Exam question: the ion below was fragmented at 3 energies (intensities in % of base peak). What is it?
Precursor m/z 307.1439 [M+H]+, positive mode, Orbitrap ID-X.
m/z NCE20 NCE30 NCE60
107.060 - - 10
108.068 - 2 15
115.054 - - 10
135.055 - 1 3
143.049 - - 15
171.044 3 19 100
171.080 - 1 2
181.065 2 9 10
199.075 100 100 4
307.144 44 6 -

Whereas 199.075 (C13H11O2+) is the most intense fragment under gentle conditions, 171.044 (C11H7O2+) prevails under harsh ones.
FRAGMENTS	199.075 C13H11O2+; 171.044 C11H7O2+; 143.049 C10H7O+; 115.054 C9H7+; 108.068 C6H8N2+; 107.060 C6H7N2+
FORMULA	C19H18N2O2
SMILES	CCOc1ccc2ccccc2c1C(=O)NCc1cccnc1
